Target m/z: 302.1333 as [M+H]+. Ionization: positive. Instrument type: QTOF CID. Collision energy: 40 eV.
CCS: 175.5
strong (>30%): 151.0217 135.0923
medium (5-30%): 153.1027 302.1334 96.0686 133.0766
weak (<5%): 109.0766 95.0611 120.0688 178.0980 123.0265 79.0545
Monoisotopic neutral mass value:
301.1249
Give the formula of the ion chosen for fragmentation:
C16H20N3OS+
Fragment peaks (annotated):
151.0217 C8H7OS+, 135.0923 C8H11N2+, 133.0766 C8H9N2+, 109.0766 C6H9N2+, 96.0686 C5H8N2+
State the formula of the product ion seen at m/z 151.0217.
C8H7OS+
m/z 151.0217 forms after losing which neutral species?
C8H13N3
From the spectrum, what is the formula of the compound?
C16H19N3OS
How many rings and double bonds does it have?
9
Functional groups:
amide, thiophene, imidazole
Write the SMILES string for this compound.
Cc1cn2c(n1)CCC(NC(=O)c1cc3c(s1)CCC3)C2
